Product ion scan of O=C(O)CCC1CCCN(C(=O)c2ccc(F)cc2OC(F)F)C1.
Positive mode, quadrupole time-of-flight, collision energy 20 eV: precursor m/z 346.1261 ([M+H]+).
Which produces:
dominant:
189.0163
intermediate:
326.1203; 328.1162; 346.1271
minor:
188.1094
